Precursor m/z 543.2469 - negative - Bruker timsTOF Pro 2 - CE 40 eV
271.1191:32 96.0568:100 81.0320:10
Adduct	[2M-H]-
Formula	C14H16N4O2
Fragments	271.1191 C14H15N4O2-; 96.0568 C4H6N3-
Smiles	Cn1cnnc1CN1Cc2ccccc2C(C(=O)O)C1
